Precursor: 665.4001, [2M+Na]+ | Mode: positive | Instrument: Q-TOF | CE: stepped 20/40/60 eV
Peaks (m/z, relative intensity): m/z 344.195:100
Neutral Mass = 321.2052
Formula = C17H27N3O3
Fragments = 344.195 C17H27N3NaO3+
